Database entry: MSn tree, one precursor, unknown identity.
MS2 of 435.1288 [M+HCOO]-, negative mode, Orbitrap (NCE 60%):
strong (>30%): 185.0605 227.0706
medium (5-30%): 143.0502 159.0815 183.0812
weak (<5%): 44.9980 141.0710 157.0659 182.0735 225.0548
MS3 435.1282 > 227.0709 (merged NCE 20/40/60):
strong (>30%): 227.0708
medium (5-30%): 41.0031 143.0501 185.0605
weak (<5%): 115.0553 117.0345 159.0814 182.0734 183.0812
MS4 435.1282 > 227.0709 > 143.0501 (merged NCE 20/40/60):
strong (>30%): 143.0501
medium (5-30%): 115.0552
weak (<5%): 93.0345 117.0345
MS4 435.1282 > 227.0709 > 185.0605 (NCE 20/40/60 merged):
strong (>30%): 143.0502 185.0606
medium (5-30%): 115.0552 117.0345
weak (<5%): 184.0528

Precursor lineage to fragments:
C21H23O10- -(C7H12O7)-> C14H11O3- -(C4H4O2)-> C10H7O-
C21H23O10- -(C7H12O7)-> C14H11O3- -(C2H2O)-> C12H9O2-
Neutral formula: C20H22O8. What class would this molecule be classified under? Stilbenes / Stilbene glycosides. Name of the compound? Resveratrol 3-Glucoside. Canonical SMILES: OCC1OC(Oc2cc(O)cc(C=Cc3ccc(O)cc3)c2)C(O)C(O)C1O.
